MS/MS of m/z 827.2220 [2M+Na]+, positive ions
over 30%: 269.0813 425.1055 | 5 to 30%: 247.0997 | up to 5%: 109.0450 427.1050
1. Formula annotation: C19H19FN4O3S
2. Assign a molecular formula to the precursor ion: C38H38F2N8NaO6S2+
3. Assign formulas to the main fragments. 425.1055 C19H19FN4NaO3S+
4. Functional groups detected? amide; sulfone; benzene ring; aryl fluoride
5. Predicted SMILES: Cc1ccc(S(=O)(=O)CCC(=O)Nc2ncn(Cc3cccc(F)c3)n2)cc1
6. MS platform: Bruker timsTOF Pro 2
7. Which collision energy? 60 eV
8. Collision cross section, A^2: 276.6
